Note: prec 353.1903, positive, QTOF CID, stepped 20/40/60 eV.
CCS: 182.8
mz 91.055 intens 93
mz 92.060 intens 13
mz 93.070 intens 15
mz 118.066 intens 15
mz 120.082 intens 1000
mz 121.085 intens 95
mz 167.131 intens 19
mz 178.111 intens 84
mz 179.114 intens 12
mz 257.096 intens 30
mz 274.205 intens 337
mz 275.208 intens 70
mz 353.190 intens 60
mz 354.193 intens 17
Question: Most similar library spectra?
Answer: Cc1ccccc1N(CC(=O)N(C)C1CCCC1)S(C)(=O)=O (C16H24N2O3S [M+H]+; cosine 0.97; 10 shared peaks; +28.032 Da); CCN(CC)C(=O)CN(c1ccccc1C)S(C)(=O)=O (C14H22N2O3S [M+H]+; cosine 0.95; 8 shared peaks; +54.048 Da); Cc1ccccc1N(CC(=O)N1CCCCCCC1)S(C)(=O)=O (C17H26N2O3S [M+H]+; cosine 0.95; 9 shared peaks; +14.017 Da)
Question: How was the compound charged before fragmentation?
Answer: [M+H]+
Question: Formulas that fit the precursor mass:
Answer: C15H29FN2O4S (-0.5 ppm), C18H28N2O3S (+2.7 ppm), C14H28N2O8 (-4.4 ppm), C15H26F2N2O5 (+5.8 ppm), C11H25FN8O2S (+7.1 ppm); 45 CHNOPSFCl formulas within 10 ppm
Question: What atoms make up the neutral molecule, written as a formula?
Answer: C18H28N2O3S
Question: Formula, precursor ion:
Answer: C18H29N2O3S+
Question: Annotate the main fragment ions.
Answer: 274.205 C17H26N2O+, 257.096 C11H17N2O3S+, 178.111 C10H14N2O+, 120.082 C8H10N+, 91.055 C7H7+
Question: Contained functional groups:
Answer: amide, aniline nitrogen, sulfonamide, benzene ring
Question: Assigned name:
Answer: N-cycloheptyl-N-methyl-2-[N-(2-methylphenyl)methanesulfonamido]acetamide
Question: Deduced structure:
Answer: Cc1ccccc1N(CC(=O)N(C)C1CCCCCC1)S(C)(=O)=O
